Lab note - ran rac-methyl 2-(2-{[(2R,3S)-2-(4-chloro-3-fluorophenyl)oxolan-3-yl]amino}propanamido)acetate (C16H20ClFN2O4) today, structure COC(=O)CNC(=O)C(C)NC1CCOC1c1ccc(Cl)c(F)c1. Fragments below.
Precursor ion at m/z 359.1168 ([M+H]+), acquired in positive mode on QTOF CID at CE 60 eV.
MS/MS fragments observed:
107.030, 4
128.991, 3
133.046, 5
134.054, 9
143.007, 100
146.054, 5
147.061, 3
148.064, 2
160.069, 2
161.067, 2
162.073, 3
171.026, 3
174.072, 3
CCS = 184.8
